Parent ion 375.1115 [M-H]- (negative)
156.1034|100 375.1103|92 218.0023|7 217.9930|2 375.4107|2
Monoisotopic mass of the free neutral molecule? 376.1190
Formula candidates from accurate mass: C18H21N2O5P (-0.1 ppm), C19H21ClN2O4 (-0.6 ppm), C15H19F3N4O2S (+1.8 ppm), C12H17F5N4O4 (+4.7 ppm); 130 CHNOPSFCl formulas within 10 ppm
Which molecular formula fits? C19H21ClN2O4
Note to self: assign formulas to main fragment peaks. 218.0023 C11H5ClNO2-, 156.1034 C8H14NO2-
m/z 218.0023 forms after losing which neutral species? C8H15NO2
Structure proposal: O=C(O)CCC1CCCN(C(=O)Cc2coc(-c3ccc(Cl)cc3)n2)C1
Which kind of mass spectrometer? Bruker timsTOF Pro 2
Collision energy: 20/40/60 eV combined
CCS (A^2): 201.5
